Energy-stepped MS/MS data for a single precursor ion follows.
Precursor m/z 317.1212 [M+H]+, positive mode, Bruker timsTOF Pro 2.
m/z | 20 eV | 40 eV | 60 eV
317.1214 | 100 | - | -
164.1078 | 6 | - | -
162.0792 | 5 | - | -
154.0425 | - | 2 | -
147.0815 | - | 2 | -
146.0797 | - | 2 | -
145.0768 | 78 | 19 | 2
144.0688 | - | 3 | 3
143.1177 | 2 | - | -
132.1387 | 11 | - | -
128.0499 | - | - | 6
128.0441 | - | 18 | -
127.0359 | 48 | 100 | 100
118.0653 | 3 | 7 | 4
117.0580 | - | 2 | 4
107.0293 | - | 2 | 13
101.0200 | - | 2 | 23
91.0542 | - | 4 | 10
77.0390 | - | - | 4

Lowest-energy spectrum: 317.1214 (C16H15F2N4O+) on top. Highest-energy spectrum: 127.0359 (C7H5F2+) on top.
Fragments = 128.0441 C7H6F2+; 127.0359 C7H5F2+; 107.0293 C7H4F+; 91.0542 C7H7+
Formula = C16H14F2N4O
Smiles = c1(F)ccc(CNc2ccc(-n3cc(CO)nn3)cc2)cc1F
